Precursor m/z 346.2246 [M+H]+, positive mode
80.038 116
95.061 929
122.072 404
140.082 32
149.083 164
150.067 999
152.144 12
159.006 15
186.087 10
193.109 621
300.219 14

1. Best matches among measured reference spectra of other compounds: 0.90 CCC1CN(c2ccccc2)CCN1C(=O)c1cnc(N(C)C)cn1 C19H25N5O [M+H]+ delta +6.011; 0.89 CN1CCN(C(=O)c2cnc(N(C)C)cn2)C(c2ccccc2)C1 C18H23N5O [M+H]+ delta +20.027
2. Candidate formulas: C18H27N5O2 (+2.5 ppm), C15H31ClF3N3 (+4.2 ppm), C13H28ClN9 (+4.9 ppm), C17H31NO6 (+6.3 ppm), C16H26F3N5 (+9.5 ppm); 18 CHNOPSFCl formulas within 10 ppm
3. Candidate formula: C18H27N5O2
4. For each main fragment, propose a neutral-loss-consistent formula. 193.109 C9H13N4O+, 150.067 C7H8N3O+, 149.083 C7H9N4+, 122.072 C6H8N3+, 95.061 C5H7N2+, 80.038 C4H4N2+
5. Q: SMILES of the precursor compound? CN(C)c1cnc(C(=O)N2CCNC(=O)C2CC2CCCCC2)cn1
6. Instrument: Bruker timsTOF Pro 2
7. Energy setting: 40 eV
8. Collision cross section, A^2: 187.1
